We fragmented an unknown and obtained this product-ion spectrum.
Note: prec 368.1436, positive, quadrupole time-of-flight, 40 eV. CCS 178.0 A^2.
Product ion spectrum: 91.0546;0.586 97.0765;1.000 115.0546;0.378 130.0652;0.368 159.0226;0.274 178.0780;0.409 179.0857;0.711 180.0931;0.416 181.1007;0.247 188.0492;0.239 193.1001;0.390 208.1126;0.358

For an [M+H]+ ion, the uncharged species has mass 368.1436 - 1.0073 = 367.1363 Da.
85 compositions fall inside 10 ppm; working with C20H21N3O2S (+2.4 ppm; RDBE 12).
Assign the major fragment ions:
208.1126 C15H14N+, loss of C5H8N2O2S
180.0931 C14H12+, loss of C6H10N3O2S
179.0857 C14H11+, loss of C6H11N3O2S
178.0780 C14H10+, loss of C6H12N3O2S
130.0652 C9H8N+, loss of C11H14N2O2S
115.0546 C9H7+, loss of C11H15N3O2S
97.0765 C5H9N2+, loss of C15H13NO2S
91.0546 C7H7+, loss of C13H15N3O2S; benzyl/tropylium
Fragment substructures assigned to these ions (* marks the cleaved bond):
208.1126 *N1Cc2ccccc2C(c2ccccc2)C1
130.0652 *C1CN(*)Cc2ccccc21
97.0765 *c1c(C)cnn1C
Formula C20H21N3O2S - structure Cc1cnn(C)c1S(=O)(=O)N1Cc2ccccc2C(c2ccccc2)C1.
Chiral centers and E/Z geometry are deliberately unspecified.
